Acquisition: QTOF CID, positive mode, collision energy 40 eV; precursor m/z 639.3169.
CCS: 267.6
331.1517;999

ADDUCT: [2M+Na]+
FORMULA: C18H20N4O
FRAGMENTS: 331.1517 C18H20N4NaO+
